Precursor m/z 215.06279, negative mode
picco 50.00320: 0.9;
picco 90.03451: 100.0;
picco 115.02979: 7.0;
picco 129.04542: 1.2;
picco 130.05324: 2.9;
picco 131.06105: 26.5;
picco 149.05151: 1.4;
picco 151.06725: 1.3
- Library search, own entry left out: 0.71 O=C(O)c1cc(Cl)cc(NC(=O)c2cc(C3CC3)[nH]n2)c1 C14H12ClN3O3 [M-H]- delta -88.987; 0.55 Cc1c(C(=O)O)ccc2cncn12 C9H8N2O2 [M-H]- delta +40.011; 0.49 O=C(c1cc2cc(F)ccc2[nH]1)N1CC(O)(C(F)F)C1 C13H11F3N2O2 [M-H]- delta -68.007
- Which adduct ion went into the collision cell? [M-H]-
- Formula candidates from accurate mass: C4H11ClF2N6 (-0.5 ppm), C12H9FN2O (+0.8 ppm), C9H10F2N2O2 (-4.5 ppm); 4 CHNOPSFCl formulas within 5 ppm
- Which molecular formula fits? C9H10F2N2O2
- Deduce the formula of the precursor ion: C9H9F2N2O2-
- Which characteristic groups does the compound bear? carboxylic acid; pyrazole
- Annotation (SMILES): O=C(O)Cn1nc(C(F)F)c2c1CCC2
- Instrument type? Orbitrap ID-X
- Collision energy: NCE 60
